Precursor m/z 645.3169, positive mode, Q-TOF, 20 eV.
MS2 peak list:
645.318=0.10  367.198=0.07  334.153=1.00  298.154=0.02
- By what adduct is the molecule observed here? [2M+Na]+
- Formula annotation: C18H21N3O2
- Which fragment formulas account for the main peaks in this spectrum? 334.153 C18H21N3NaO2+
- Give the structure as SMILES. CC1CN(C(=O)c2cc3n(n2)CCCC3)Cc2ccccc2O1
